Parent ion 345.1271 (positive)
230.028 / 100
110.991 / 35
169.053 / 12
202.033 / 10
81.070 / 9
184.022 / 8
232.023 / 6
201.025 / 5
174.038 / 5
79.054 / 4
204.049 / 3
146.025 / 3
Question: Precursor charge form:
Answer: [M+H]+
Question: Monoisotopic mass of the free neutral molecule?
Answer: 344.1195
Question: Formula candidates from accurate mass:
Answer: C16H14F2N6O (+0.3 ppm), C18H20N2O3S (+1.0 ppm), C15H24ClF3OS (+2.8 ppm), C21H16F4 (+2.9 ppm); 80 CHNOPSFCl formulas within 10 ppm
Question: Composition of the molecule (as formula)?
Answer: C18H20N2O3S
Question: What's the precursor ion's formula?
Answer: C18H21N2O3S+
Question: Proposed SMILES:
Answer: O=C(NC1CCC(O)CC1)c1cccc(NC(=O)c2cccs2)c1
Question: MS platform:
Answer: Bruker timsTOF Pro 2
Question: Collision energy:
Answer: 40 eV
Question: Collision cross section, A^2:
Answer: 190.9
